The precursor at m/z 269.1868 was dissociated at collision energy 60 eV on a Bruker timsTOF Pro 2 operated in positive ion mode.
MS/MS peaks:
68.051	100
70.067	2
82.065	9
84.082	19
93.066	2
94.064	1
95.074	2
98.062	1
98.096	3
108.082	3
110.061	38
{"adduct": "[M+H]+", "formula": "C14H24N2O3", "groups": "methoxy, tertiary amine, morpholine", "smiles": "O(C)CC1CN(Cc2c(C)noc2C)CC(C)(C)O1"}
